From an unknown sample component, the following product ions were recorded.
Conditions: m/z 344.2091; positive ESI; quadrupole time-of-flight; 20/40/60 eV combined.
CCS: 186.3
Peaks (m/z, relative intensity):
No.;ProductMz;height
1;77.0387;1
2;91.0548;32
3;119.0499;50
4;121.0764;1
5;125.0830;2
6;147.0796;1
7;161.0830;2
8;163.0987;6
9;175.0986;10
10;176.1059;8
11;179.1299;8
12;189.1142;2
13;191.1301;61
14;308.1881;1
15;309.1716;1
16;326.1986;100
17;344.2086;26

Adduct [M+H]+ -> M = 344.2091 - 1.0073 = 343.2018 Da
10 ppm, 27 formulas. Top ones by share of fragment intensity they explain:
C15H26FN5O3 -0.4 ppm, 99%
C16H30N3O3P -1.9 ppm, 100%
C9H27FN9O2P +2.6 ppm, 99%
C18H25N5O2 +2.9 ppm, 99%
C13H31FN3O4P -5.2 ppm, 96%
Parsimony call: C18H25N5O2 (+2.9 ppm, RDBE 9) beats C16H30N3O3P, which covers the fragments equally but needs more heteroatom kinds.
How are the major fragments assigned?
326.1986 C18H24N5O+, loss of water (H2O)
191.1301 C10H15N4+, loss of C8H11NO2
179.1299 C9H15N4+, loss of C9H11NO2
176.1059 C11H14NO+, loss of C7H12N4O
175.0986 C9H11N4+, loss of C9H15NO2
163.0987 C8H11N4+, loss of C10H15NO2
119.0499 C8H7O+, loss of C10H19N5O
91.0548 C7H7+, loss of C11H19N5O2
Structural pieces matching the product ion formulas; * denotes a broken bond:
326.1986 *C1CC(c2nnc(N(C)C)[nH]2)CC1CNC(=O)c1cccc(C)c1
191.1301 *CC1CC(c2nnc(N(C)C)[nH]2)CC1*
179.1299 *C1CC(c2nnc(N(C)C)[nH]2)CC1*
176.1059 *CC(*)CNC(=O)c1cccc(C)c1
Assigned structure Cc1cccc(C(=O)NCC2CC(c3nnc(N(C)C)[nH]3)CC2O)c1; molecular formula C18H25N5O2.
